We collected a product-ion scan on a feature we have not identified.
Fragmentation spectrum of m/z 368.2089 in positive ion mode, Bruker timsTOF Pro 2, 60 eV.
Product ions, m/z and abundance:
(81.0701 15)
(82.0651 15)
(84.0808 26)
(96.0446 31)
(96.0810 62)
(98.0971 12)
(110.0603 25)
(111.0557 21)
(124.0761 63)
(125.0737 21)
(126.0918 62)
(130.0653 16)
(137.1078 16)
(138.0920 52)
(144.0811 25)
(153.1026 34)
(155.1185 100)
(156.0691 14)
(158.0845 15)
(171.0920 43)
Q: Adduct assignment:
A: [M+H]+
Q: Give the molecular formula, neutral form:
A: C20H25N5O2
Q: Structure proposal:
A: CN1CC2C(CCCN2C(=O)NCCc2ccc(-n3cccn3)cc2)C1=O
